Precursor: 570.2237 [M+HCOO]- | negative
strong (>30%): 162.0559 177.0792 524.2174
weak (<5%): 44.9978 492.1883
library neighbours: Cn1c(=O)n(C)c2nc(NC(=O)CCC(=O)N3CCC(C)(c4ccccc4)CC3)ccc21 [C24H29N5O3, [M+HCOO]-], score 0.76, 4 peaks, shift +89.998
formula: C31H31N3O5
class: Benzodiazines
smiles: COc1ccc(C2Nc3ccccc3C(=O)N2Cc2ccco2)cc1COc1c(C)cc(NC(C)=O)cc1C
instrument: Orbitrap ID-X
collision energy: stepped or merged NCE 15/20/60
